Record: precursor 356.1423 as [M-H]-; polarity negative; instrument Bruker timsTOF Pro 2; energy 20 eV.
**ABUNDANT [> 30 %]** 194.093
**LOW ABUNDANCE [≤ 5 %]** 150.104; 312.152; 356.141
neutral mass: 357.1489
formula: C19H20FN3O3
rdbe: 11
groups: carboxylic acid, amide, benzene ring, piperidine, pyrazole, aryl fluoride
smiles: O=C(O)c1cn[nH]c1C1CCCCN1C(=O)CC=Cc1ccc(F)cc1
